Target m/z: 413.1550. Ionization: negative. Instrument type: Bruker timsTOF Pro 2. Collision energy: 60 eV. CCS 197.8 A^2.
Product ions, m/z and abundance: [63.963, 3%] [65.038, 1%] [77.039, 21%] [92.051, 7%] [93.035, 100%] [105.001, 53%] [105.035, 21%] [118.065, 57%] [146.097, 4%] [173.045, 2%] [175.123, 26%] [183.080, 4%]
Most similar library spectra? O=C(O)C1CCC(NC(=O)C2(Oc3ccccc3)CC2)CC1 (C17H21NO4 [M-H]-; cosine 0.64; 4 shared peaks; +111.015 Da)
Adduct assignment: [M-H]-
Formula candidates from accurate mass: C22H26N2O4S (+2.3 ppm), C20H29ClFN2O2P (-4.0 ppm), C15H26F3N4O4P (-5.1 ppm), C13H25F3N8S2 (+6.5 ppm), C20H26N6S2 (-9.1 ppm); 159 CHNOPSFCl formulas within 10 ppm
Elemental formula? C22H26N2O4S
MS2 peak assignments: 118.065 C8H8N-; 105.035 C7H5O-; 105.001 C3H5O2S-; 93.035 C6H5O-; 77.039 C6H5-
Any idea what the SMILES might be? O=C(NC1CCN(S(=O)(=O)C2CC2)CC1)C(Oc1ccccc1)c1ccccc1
